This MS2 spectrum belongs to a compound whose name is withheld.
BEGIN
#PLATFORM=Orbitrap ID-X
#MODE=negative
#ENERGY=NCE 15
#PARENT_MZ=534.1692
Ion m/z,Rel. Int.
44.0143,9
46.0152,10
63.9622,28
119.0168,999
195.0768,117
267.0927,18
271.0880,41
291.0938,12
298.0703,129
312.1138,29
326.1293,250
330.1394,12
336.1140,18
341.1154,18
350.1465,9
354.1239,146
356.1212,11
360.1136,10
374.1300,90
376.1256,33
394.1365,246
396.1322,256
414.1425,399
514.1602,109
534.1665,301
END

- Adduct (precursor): [M-H]-
- Determine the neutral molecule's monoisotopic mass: 535.1764
- Molecular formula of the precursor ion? C23H28F4N3O5S-
- Which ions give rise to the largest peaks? 354.1239 C17H16F4N3O-, 119.0168 C4H7O2S-
- What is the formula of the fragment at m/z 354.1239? C17H16F4N3O-
- Neutral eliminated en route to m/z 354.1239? C6H12O4S
- What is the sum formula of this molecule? C23H29F4N3O5S
- Double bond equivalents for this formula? 9
- Which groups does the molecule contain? amide; sulfone; ketone; secondary amine; benzene ring; trifluoromethyl; aryl fluoride
- Translate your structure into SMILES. CCC(NC(=O)C(CS(=O)(=O)CC1CC1)NC(c1ccc(F)cc1)C(F)(F)F)C(=O)C(=O)NC1CC1
